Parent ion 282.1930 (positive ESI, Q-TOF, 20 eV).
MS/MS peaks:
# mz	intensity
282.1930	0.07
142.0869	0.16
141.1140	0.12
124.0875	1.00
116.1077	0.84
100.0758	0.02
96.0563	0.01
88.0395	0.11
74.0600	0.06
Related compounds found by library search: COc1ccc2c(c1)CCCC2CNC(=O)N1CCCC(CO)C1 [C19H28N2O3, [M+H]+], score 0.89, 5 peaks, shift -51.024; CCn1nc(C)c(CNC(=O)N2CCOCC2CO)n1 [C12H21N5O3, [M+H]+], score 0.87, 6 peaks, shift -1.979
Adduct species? [M+H]+
Mass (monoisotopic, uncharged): 281.1852
Possible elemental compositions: C13H23N5O2 (+2.0 ppm), C10H24FN5O3 (-2.1 ppm), C11H28N3O3P (-3.9 ppm), C12H27NO6 (+6.7 ppm); 6 CHNOPSFCl formulas within 10 ppm
Which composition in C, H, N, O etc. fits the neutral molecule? C13H23N5O2
Interpreted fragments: 142.0869 C7H12NO2+; 141.1140 C6H13N4+; 124.0875 C6H10N3+; 116.1077 C6H14NO+; 88.0395 C3H6NO2+; 74.0600 C3H8NO+
Functional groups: alcohol, urea
What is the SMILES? CCn1nc(C)c(CNC(=O)N(CCO)C2CCC2)n1
